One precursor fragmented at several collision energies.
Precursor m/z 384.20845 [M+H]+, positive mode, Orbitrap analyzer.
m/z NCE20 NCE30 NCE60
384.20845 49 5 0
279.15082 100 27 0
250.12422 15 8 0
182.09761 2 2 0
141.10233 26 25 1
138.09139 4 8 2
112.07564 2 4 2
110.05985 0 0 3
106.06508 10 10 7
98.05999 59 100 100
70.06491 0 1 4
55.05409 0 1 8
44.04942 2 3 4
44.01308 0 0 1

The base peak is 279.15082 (C15H20FN2O2+) when the collision energy is low and 98.05999 (C5H8NO+) when it is high.
Q: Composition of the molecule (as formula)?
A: C22H26FN3O2
Q: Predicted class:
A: Organoheterocyclic compounds > Azaspirodecane derivatives
Q: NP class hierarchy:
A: Alkaloids > Tryptophan alkaloids
Q: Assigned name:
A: Spiramide
Q: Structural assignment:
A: O=C1NCN(c2ccccc2)C12CCN(CCCOc1ccc(F)cc1)CC2
